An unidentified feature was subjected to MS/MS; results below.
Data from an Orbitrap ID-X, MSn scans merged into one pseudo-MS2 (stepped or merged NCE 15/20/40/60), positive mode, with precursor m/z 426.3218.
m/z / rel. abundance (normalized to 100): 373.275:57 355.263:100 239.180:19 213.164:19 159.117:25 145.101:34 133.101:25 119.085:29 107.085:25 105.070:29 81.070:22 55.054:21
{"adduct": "[M+NH4]+", "formula": "C24H40O5", "smiles": "CC(CCC(=O)O)C1CCC2C3C(O)CC4CC(O)CCC4(C)C3CC(O)C12C"}
